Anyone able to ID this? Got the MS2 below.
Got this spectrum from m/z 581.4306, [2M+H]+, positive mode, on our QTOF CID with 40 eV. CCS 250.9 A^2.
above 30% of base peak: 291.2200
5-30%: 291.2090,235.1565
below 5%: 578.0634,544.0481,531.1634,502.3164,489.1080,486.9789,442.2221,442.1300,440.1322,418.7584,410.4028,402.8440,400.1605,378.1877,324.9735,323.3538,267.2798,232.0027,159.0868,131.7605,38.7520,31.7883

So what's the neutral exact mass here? 290.2107
Q: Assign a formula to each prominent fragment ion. 291.2200 C16H27N4O+; 235.1565 C12H19N4O+
Give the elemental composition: C16H26N4O
RDBE: 6
Structure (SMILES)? CC(C)(C)n1cnc(C(=O)N2CCCC23CCCCC3)n1
